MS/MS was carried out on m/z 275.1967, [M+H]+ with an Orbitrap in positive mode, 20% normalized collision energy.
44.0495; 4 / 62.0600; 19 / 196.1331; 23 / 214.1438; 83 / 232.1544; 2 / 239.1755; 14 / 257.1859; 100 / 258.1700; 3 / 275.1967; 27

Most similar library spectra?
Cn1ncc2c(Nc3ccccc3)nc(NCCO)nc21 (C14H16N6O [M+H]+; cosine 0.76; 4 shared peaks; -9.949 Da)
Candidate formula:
C13H26N2O4
Likely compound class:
Organic nitrogen compounds > Organonitrogen compounds > Amines
Assigned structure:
O=C(CCCCCCCC(=O)NCCO)NCCO
Title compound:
Adelmidrol
